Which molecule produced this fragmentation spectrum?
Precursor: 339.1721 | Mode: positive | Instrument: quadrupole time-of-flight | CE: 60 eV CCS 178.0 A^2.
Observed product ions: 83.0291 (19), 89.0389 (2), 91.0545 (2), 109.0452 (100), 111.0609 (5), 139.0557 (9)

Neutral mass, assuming [M+H]+: 339.1721 - 1.0073 = 338.1648 Da.
Accurate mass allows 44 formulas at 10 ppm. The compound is C17H23FN2O4 (+1.9 ppm, 7 rings plus double bonds).
Candidate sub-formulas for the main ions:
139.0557 C8H8FO+, loss of C9H16N2O3
111.0609 C7H8F+, loss of C10H16N2O4
109.0452 C7H6F+, loss of C10H18N2O4; fluorobenzyl
83.0291 C5H4F+, loss of C12H20N2O4
Structural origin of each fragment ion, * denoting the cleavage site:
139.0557 *Cc1cc(F)ccc1OC
111.0609 *Cc1cc(F)ccc1*
109.0452 *Cc1cc(F)ccc1*
The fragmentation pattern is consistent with CCC(C(=O)O)C(=O)N1CCN(Cc2cc(F)ccc2OC)CC1, formula C17H23FN2O4.
